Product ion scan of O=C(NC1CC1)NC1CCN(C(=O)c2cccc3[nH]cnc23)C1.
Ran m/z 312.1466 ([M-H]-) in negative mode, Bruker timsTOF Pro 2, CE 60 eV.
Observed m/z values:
117.0455 100 C7H5N2-
116.0379 82 C7H4N2-
229.1097 41 C12H13N4O-
174.0669 27 C9H8N3O-
212.0840 21 C12H10N3O-
115.0299 13 C7H3N2-
160.0513 11 C8H6N3O-
201.0782 9 C10H9N4O-
